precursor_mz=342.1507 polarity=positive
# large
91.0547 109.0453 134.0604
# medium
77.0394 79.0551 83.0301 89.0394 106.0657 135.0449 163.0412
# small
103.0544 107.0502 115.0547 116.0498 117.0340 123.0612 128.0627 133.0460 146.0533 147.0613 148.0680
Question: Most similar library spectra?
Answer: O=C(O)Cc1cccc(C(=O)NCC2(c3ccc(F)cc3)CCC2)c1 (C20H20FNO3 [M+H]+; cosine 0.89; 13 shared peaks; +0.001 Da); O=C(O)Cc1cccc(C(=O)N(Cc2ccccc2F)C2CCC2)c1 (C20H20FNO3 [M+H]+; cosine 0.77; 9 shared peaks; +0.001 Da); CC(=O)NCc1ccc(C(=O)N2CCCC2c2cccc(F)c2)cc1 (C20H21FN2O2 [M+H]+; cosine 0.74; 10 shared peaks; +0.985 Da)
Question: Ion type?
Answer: [M+H]+
Question: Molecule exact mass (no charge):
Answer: 341.1427
Question: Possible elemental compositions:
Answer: C11H23N3O9 (0.0 ppm), C20H20FNO3 (+2.1 ppm), C15H20F5NO2 (+5.9 ppm); 51 CHNOPSFCl formulas within 10 ppm
Question: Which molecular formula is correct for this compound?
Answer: C20H20FNO3
Question: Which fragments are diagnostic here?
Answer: 109.0453 = fluorobenzyl, 91.0547 = benzyl/tropylium
Question: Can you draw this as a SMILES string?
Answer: O=C(O)Cc1cccc(C(=O)NC2(Cc3cccc(F)c3)CCC2)c1
Question: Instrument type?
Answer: Bruker timsTOF Pro 2
Question: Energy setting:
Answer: 60 eV
Question: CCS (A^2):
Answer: 179.6
